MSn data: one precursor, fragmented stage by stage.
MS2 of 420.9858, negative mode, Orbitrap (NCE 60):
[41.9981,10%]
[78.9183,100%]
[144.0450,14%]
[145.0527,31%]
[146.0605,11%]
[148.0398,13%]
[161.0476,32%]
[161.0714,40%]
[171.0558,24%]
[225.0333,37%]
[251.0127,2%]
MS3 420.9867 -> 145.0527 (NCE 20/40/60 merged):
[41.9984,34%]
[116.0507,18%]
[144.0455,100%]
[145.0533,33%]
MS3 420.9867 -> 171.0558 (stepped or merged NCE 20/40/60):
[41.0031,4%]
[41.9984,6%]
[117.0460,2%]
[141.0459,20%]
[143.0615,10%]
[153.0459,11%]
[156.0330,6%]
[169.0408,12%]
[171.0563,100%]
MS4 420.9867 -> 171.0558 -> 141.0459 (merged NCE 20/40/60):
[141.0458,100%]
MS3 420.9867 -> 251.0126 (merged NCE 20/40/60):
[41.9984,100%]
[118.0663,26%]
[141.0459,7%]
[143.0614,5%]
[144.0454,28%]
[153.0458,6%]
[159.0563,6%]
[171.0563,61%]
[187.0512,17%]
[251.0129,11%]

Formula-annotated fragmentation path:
C17H14BrN2O4S- -(C8H7BrNO3S)-> C9H7NO-
C17H14BrN2O4S- -(C7H7Br)-> C10H7N2O4S-
Adduct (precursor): [M-H]-. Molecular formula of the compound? C17H15BrN2O4S. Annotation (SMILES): O=C1CCc2cc(S(=O)(=O)NC(=O)Cc3ccc(Br)cc3)ccc2N1.
